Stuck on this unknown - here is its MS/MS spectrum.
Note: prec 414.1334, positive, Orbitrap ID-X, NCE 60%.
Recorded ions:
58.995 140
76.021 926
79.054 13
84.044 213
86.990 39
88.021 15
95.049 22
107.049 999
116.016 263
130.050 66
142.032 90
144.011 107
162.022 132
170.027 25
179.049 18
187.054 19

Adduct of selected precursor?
[M+H]+
What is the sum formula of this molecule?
C17H23N3O7S
State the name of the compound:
S-(4-Hydroxybenzyl)glutathione
Propose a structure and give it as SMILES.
NC(CCC(=O)NC(CSCc1ccc(O)cc1)C(=O)NCC(=O)O)C(=O)O
